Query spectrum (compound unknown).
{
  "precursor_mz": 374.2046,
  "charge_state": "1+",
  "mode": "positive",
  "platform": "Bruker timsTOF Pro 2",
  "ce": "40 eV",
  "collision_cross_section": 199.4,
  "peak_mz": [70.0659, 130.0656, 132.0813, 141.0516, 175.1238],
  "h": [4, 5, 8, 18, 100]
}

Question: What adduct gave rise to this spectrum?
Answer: [M+H]+
Question: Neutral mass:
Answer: 373.1966
Question: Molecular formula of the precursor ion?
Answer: C21H26F2N3O+
Question: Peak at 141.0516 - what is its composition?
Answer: C8H7F2+
Question: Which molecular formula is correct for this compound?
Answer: C21H25F2N3O
Question: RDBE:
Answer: 10
Question: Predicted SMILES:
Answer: CC(c1ccc(F)c(F)c1)N(C)C(=O)CN1CCC(c2ccncc2)CC1
